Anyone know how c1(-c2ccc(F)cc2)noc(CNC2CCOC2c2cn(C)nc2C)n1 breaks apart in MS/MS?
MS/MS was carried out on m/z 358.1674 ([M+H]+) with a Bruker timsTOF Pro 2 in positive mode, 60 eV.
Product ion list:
strong (>30%): 109.0762 [C6H9N2+]
medium (5-30%): 148.0884 147.0909 [C9H11N2+] 135.0909 [C8H11N2+] 133.0756 [C8H9N2+] 132.0685 123.0919 121.0767 120.0742 119.0611 108.0739 106.0653 [C7H8N+] 97.0761 [C5H9N2+] 94.0651 [C6H8N+] 80.0492 [C5H6N+] 68.0495 [C4H6N+]
Collision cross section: 176.6
